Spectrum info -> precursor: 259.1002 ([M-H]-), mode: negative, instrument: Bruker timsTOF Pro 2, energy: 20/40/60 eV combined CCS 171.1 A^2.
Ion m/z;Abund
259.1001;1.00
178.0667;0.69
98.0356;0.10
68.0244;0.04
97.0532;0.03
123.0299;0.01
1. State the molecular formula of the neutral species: C13H13FN4O
2. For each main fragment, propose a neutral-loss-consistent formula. 68.0244 C2H2N3-
3. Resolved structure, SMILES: c1(CNC(=O)C2CC2c2ccc(F)cc2)ncn[nH]1
